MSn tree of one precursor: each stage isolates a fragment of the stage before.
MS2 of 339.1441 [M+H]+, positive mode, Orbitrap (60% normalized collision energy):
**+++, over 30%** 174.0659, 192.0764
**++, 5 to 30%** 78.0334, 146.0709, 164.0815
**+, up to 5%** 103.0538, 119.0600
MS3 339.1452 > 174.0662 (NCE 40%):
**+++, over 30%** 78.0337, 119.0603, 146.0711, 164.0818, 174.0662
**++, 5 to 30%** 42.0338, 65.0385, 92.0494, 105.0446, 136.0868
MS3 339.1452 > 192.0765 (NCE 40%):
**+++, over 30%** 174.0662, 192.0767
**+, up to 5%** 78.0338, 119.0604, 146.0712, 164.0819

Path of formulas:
C18H19N4O3+ -(C9H11NO2)-> C9H8N3O+
Q: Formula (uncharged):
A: C18H18N4O3
Q: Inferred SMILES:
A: Cc1cc(C)n2ncc(C(=O)NCC(C(=O)O)c3ccccc3)c2n1
